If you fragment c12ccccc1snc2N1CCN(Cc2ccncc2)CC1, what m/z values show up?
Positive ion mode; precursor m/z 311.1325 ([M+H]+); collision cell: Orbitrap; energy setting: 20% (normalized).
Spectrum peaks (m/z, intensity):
mass/charge = 133.0759, 177.0480, 232.0903, 268.0901, 311.1321
intensity = 2, 9, 13, 2, 100
